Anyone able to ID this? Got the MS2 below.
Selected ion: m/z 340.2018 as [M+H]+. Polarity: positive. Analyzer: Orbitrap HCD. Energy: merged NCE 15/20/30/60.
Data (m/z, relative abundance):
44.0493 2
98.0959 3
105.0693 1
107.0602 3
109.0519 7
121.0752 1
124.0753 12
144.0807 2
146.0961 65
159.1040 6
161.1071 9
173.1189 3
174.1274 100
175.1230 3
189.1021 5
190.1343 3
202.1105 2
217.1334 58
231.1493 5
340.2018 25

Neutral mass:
339.1947
What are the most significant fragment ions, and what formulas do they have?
217.1334 C13H17N2O+, 189.1021 C11H13N2O+, 174.1274 C12H16N+, 161.1071 C10H13N2+, 159.1040 C11H13N+, 146.0961 C10H12N+, 124.0753 C7H10NO+, 109.0519 C6H7NO+
Molecular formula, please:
C20H25N3O2
What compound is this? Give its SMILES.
O(C)c1ccccc1NC(=O)NCCc1ccc2c(c1)CCCN2C
